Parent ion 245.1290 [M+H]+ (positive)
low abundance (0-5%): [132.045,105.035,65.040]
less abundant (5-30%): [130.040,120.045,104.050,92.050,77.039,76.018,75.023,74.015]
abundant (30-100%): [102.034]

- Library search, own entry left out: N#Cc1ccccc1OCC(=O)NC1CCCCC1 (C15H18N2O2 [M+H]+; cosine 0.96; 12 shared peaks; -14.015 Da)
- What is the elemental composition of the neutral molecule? C14H16N2O2
- Formula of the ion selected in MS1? C14H17N2O2+
- Major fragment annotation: 120.045 C7H6NO+, 104.050 C7H6N+, 102.034 C7H4N+, 92.050 C6H6N+, 77.039 C6H5+, 75.023 C6H3+, 74.015 C6H2+
- Which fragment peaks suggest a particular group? 77.039 = phenyl
- What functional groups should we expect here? amide, nitrile, benzene ring
- Structure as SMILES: N#Cc1ccccc1OCC(=O)NC1CCCC1
- What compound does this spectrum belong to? 2-(2-cyanophenoxy)-N-cyclopentylacetamide
- MS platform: Bruker timsTOF Pro 2
- Which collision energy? 60 eV
- Collision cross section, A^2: 156.9
